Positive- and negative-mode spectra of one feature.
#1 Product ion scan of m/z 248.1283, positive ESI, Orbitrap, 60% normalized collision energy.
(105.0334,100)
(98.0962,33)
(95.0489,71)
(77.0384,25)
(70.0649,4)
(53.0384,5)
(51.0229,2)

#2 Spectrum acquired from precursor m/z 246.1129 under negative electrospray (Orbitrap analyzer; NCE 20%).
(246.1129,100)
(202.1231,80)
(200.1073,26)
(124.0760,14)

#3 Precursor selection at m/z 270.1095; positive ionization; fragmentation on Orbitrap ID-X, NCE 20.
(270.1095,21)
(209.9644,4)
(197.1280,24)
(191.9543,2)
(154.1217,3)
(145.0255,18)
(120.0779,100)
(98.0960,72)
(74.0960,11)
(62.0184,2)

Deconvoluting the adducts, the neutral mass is 247.1210 from 248.1283 as [M+H]+, 247.1202 from 246.1129 as [M-H]-, 247.1203 from 270.1095 as [M+Na]+.
formula	C14H17NO3
fragments	from the [M-H]- precursor, 202.1231 C13H16NO-, 200.1073 C13H14NO-, 124.0760 C7H10NO-
smiles	CC1(C(=O)O)CCCCN1C(=O)c1ccccc1
